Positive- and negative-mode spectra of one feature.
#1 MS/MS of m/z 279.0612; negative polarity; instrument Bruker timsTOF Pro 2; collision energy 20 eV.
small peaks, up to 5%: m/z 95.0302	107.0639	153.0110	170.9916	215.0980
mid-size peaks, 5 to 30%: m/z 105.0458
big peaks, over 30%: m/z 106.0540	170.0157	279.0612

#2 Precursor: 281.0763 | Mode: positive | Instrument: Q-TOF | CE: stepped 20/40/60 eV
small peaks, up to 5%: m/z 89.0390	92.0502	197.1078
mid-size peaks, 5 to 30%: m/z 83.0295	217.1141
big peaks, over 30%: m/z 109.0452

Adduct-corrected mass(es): 280.0685 from 279.0612 as [M-H]-, 280.0690 from 281.0763 as [M+H]+.
Question: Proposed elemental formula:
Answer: C13H13FN2O2S
Question: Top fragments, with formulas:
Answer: from the [M-H]- precursor, 170.0157 C6H6N2O2S-; 106.0540 C6H6N2-; 105.0458 C6H5N2-
Question: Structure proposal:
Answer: Cc1ccnc(NS(=O)(=O)Cc2ccc(F)cc2)c1
